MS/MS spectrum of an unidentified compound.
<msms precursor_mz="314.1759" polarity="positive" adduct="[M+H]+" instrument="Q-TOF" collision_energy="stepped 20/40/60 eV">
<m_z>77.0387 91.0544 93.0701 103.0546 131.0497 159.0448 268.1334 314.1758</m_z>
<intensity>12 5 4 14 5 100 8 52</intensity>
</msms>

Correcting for [M+H]+, the parent compound comes out at 314.1759 - 1.0073 = 313.1686 Da.
The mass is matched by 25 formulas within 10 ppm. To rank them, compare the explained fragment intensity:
C19H23NO3 +2.7 ppm, 100%
C14H24ClN5O +5.4 ppm, 97%
C12H23N7OS +0.5 ppm, 94%
C10H25FN5O3P +2.3 ppm, 77%
The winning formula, C19H23NO3, shows a +2.7 ppm deviation and RDBE 9.
Going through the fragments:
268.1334 C17H18NO2+, loss of ethanol (C2H6O)
159.0448 C10H7O2+, loss of C9H17NO
131.0497 C9H7O+, loss of C10H17NO2
103.0546 C8H7+, loss of C11H17NO3
93.0701 C7H9+, loss of C12H15NO3
91.0544 C7H7+, loss of C12H17NO3
77.0387 C6H5+, loss of C13H19NO3; phenyl
The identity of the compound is CCOC1CC2(CCN(C(=O)c3c(C)oc4ccccc34)C2)C1, formula C19H23NO3.
Remember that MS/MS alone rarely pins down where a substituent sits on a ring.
